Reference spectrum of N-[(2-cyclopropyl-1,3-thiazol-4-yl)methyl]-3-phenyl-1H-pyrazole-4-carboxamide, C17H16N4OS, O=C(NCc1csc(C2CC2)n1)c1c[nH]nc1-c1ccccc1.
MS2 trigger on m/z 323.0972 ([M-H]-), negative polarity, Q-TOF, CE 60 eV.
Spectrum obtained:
+++ (over 30%): m/z 143.061
++ (5 to 30%): m/z 115.056 / 136.023
Collision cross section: 185.6
